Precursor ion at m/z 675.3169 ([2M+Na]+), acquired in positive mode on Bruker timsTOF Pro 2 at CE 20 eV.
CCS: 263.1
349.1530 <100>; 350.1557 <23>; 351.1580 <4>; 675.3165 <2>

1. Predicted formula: C19H22N2O3
